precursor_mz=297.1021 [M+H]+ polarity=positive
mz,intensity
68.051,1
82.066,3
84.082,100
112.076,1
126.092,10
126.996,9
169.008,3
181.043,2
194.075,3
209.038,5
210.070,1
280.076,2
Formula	C12H16N4O3S
Fragments	126.996 C4H3N2OS+, 126.092 C7H12NO+, 84.082 C5H10N+
Groups	amide, pyrrolidine, thiazole
Smiles	CC(=O)N1CCC(C)(C(=O)Nc2nc(C(N)=O)cs2)C1
Instrument	Bruker timsTOF Pro 2
Collision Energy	40 eV
Ccs	164.2
